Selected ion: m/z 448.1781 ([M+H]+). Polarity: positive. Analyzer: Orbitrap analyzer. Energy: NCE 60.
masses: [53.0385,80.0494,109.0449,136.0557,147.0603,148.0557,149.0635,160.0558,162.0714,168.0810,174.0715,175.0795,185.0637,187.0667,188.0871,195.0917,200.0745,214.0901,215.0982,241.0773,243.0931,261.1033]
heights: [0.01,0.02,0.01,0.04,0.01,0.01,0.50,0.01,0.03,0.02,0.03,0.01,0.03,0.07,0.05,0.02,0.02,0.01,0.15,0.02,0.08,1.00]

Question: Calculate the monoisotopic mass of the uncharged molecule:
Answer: 447.1707
Question: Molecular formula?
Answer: C24H22FN5O3
Question: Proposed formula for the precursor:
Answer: C24H23FN5O3+
Question: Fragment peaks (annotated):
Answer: 243.0931 C14H12FN2O+; 215.0982 C13H12FN2+; 187.0667 C11H8FN2+; 185.0637 C12H8FN+
Question: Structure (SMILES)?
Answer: Cc1ccc(-n2nc(C(=O)Nc3cccc(C4(C)NC(=O)NC4=O)c3)c3c2CCC3)c(F)c1
